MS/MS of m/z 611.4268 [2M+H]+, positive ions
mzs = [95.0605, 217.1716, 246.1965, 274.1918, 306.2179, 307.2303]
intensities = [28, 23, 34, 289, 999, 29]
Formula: C17H27N3O2
Groups: amide, methoxy, pyrazole
Smiles: COC(C(=O)NCC1CC1C1CCCCC1)c1cnn(C)c1
Instrument: Bruker timsTOF Pro 2
Collision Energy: 40 eV
Ccs: 258.7
